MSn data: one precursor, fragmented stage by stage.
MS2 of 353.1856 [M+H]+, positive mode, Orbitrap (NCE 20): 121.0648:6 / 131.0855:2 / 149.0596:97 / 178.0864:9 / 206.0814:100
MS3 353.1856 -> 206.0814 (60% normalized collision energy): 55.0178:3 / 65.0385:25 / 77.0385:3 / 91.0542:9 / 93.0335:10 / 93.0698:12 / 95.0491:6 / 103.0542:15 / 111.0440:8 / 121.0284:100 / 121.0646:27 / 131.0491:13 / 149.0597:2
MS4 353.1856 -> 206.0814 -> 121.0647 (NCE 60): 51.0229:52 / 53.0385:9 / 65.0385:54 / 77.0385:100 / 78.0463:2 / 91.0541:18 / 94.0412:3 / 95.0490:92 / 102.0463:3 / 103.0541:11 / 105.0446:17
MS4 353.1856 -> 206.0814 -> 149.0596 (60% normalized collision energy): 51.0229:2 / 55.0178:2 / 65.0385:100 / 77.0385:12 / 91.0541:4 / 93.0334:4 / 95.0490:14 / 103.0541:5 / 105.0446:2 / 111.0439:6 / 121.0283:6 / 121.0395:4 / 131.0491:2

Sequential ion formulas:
C21H25N2O3+ -(C10H13N)-> C11H12NO3+ -(C3H3NO2)-> C8H9O+
C21H25N2O3+ -(C10H13N)-> C11H12NO3+ -(C2H3NO)-> C9H9O2+
1. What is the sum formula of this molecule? C21H24N2O3
2. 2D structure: O=C(CNC(=O)c1ccccc1OCC)NC1CC(c2ccccc2)C1
